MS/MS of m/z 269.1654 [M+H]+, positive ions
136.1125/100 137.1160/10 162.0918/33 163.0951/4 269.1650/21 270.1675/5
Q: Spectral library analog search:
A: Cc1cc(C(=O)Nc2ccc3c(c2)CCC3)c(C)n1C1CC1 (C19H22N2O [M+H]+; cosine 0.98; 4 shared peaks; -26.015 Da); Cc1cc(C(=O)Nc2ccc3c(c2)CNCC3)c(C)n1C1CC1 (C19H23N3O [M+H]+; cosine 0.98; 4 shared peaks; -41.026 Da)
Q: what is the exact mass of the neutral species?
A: 268.1576
Q: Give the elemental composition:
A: C17H20N2O
Q: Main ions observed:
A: 162.0918 C10H12NO+, 136.1125 C9H14N+
Q: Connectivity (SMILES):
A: Cc1ccc(NC(=O)c2cc(C)n(C3CC3)c2C)cc1
Q: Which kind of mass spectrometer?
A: Bruker timsTOF Pro 2
Q: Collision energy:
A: 20 eV
Q: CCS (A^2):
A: 167.2
